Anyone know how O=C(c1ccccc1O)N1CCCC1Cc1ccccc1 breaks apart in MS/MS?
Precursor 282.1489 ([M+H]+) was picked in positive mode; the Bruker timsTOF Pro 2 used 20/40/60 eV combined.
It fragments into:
{"peak_list": [[65.0390, 59], [70.0656, 90], [91.0546, 403], [93.0338, 152], [115.0548, 48], [117.0703, 88], [121.0289, 1000], [145.1017, 66], [162.1282, 585], [282.1493, 782]]}
CCS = 163.1
